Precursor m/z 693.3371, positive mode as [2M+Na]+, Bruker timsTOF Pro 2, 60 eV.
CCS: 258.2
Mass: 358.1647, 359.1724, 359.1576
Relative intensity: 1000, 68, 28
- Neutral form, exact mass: 335.1746
- Formula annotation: C19H21N5O
- Assigned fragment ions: 358.1647 C19H21N5NaO+
